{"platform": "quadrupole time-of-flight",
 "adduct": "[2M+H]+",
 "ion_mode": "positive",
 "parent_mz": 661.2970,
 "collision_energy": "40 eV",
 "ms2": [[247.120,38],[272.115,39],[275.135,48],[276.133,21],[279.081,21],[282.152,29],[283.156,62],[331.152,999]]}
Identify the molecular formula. C15H18N6O3. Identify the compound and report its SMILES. Cc1nc(C2CCCN(c3c(C#N)c(=O)n(C)c(=O)n3C)C2)no1.
